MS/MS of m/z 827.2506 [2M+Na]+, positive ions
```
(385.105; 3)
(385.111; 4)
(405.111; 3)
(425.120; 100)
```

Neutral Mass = 402.1304
Formula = C20H17F3N4O2
Precursor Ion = C40H34F6N8NaO4+
Instrument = Bruker timsTOF Pro 2
Collision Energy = 40 eV
Ccs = 275.4
